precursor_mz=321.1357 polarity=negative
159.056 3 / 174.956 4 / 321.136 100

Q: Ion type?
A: [M-H]-
Q: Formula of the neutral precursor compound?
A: C18H18N4O2
Q: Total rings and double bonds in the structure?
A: 12
Q: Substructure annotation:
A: amide, benzene ring, indole
Q: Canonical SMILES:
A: Cc1ccc(=O)n(CC2CN(C(=O)c3ccc4cc[nH]c4c3)C2)n1
Q: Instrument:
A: Orbitrap ID-X
Q: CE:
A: 20% (normalized)
